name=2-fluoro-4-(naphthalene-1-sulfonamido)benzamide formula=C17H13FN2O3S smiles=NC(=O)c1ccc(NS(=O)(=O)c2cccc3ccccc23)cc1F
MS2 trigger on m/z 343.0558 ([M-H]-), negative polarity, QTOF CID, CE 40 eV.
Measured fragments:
s [>30%] at m/z 236.088; 152.039; 279.095; 343.058; 153.047; 143.051.
m [5-30%] at m/z 234.073; 261.084; 216.082; 166.066; 325.047; 110.041; 259.088; 132.033; 300.049; 277.077.
